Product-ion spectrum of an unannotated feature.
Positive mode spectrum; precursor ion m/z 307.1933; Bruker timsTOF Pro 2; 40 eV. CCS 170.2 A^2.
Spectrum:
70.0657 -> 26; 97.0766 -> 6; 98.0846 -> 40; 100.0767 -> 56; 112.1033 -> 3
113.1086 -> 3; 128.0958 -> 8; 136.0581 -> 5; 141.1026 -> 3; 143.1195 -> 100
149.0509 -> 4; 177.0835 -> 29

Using [M+H]+, the arithmetic 307.1933 - 1.0073 gives 306.1860 Da for M.
Mass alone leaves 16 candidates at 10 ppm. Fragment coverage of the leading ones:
C16H23FN4O +1.4 ppm, 99%
C13H24F2N4O2 -2.3 ppm, 87%
C9H20F2N10 +6.5 ppm, 96%
C11H26N6O2S +7.3 ppm, 99%
C13H27FN4OS -9.6 ppm, 87%
Explained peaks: C16H23FN4O ties C11H26N6O2S. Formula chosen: C16H23FN4O (+1.4 ppm, RDBE 7).
So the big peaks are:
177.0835 C10H10FN2+, loss of C6H14N2O
143.1195 C7H15N2O+, loss of C9H9FN2
100.0767 C5H10NO+, loss of C11H14FN3
98.0846 C5H10N2+, loss of C11H14FN2O
70.0657 C4H8N+, loss of C12H16FN3O
Fragments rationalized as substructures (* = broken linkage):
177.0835 *Cc1nc2cc(F)ccc2n1CC
143.1195 *CN1CCN(CCO)CC1
Compound: CCn1c(CN2CCN(CCO)CC2)nc2cc(F)ccc21; Formula: C16H23FN4O
